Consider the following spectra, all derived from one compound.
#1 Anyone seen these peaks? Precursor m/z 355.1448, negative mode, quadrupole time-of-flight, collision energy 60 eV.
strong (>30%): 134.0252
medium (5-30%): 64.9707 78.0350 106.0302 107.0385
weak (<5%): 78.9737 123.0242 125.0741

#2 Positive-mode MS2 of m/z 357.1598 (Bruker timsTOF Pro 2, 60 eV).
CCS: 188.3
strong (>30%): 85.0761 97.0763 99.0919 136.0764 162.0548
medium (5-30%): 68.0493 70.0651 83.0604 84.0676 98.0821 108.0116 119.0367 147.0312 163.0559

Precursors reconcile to 356.1521 from 355.1448 as [M-H]-, 356.1525 from 357.1598 as [M+H]+.
Which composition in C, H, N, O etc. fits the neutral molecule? C15H24N4O4S
Fragment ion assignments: from the [M+H]+ precursor, 162.0548 C9H8NO2+, 136.0764 C8H10NO+, 99.0919 C5H11N2+, 97.0763 C5H9N2+, 85.0761 C4H9N2+
Structure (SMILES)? COc1ccc(NC(=O)CN2CCN(S(=O)(=O)N(C)C)CC2)cc1
